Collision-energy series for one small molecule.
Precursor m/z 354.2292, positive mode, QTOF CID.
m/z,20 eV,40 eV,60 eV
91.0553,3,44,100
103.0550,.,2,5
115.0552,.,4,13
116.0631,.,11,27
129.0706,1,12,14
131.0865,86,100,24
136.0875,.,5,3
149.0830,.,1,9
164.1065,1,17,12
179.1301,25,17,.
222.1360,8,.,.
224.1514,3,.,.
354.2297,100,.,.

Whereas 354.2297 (C20H28N5O+) is the most intense fragment under gentle conditions, 91.0553 (C7H7+) prevails under harsh ones.
Q: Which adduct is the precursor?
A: [M+H]+
Q: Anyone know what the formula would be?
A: C20H27N5O
Q: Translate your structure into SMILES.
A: Cc1cc(N2CCN(CC(=O)NC(c3ccccc3)C3CC3)CC2)n[nH]1
Q: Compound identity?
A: N-[cyclopropyl(phenyl)methyl]-2-[4-(5-methyl-1H-pyrazol-3-yl)piperazin-1-yl]acetamide
